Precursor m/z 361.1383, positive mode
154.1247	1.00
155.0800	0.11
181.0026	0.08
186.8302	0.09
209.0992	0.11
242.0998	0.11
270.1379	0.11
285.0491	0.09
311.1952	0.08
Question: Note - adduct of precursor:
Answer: [M+H]+
Question: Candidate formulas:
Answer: C16H22F2N2O3S (-2.5 ppm), C11H26ClN4O5P (-5.3 ppm), C11H17F5N6O2 (-6.4 ppm), C13H26ClFN2O4S (+6.8 ppm), C13H20N4O8 (+8.1 ppm); 94 CHNOPSFCl formulas within 10 ppm
Question: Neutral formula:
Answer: C16H22F2N2O3S
Question: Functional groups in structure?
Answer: amide, sulfonamide, benzene ring, aryl fluoride
Question: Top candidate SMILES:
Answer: Cc1cc(F)c(S(=O)(=O)NC2CCCC(C(=O)N(C)C)C2)cc1F
Question: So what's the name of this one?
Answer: 3-(2,5-difluoro-4-methylbenzenesulfonamido)-N,N-dimethylcyclohexane-1-carboxamide
Question: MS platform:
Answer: Bruker timsTOF Pro 2
Question: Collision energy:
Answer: stepped 20/40/60 eV
Question: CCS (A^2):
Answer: 261.1
